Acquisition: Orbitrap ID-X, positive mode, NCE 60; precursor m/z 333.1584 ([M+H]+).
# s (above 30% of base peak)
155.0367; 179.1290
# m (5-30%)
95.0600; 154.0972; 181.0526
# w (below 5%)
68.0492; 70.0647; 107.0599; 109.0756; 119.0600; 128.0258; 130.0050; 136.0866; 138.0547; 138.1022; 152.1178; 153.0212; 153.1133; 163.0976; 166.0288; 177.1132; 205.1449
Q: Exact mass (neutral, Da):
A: 332.1516
Q: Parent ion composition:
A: C16H22ClN6+
Q: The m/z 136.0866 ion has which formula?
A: C7H10N3+
Q: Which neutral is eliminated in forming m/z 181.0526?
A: C7H12N4
Q: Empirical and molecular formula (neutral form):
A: C16H21ClN6
Q: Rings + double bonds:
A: 9
Q: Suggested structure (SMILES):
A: Cc1cc(N(C)C)nc(N2CCN(c3ccc(Cl)cn3)CC2)n1
Q: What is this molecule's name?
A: 2-[4-(5-chloropyridin-2-yl)piperazin-1-yl]-N,N,6-trimethylpyrimidin-4-amine
